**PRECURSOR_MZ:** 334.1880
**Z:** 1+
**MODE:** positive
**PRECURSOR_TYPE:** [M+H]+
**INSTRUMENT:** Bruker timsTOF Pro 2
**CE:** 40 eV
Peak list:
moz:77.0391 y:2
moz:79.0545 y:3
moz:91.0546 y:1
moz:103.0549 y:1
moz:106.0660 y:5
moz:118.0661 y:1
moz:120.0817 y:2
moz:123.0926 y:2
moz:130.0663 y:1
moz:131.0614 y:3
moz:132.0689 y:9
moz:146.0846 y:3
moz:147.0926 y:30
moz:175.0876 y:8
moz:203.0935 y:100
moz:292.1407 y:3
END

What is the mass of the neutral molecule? 333.1801. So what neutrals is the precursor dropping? C3H6 (propene) to 292.1407. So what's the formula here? C16H23N5O3. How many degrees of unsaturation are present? 8. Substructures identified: ester, amide, pyrazole. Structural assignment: Cc1nn(C)c(C)c1-c1cc(C(=O)NCCC(=O)OC(C)C)[nH]n1.
